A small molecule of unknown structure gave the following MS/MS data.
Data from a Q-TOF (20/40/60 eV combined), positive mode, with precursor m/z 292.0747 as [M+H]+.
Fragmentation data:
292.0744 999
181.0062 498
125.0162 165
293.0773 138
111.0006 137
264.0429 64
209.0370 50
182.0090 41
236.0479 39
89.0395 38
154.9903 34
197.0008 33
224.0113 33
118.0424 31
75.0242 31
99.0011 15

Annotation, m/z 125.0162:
C7H6Cl+
Losses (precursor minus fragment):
C2H4 (ethylene) to 264.0429
Characteristic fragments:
125.0162 = chlorobenzyl
Assigned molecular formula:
C15H14ClNO3
Equivalents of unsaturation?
9
Which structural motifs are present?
amide; benzene ring; aryl chloride
Please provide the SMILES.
O=C(NCC1CCC1)c1cc(=O)c2cc(Cl)ccc2o1
